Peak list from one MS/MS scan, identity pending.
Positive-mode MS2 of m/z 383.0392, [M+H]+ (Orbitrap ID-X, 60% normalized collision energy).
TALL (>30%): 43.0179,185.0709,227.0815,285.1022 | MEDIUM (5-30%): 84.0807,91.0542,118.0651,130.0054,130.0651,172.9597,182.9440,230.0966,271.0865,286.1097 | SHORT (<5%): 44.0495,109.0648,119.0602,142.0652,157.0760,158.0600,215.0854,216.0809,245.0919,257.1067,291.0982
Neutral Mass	382.0317
Precursor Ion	C19H16BrN2O2+
Formula	C19H15BrN2O2
Rdbe	13
Groups	ketone; benzene ring; pyrazole; aryl bromide
Smiles	c1(Br)cccc(C(=O)c2cn(-c3cccc(C)c3)nc2C(C)=O)c1
Name	1-[4-(3-bromobenzoyl)-1-(3-methylphenyl)-1H-pyrazol-3-yl]ethanone
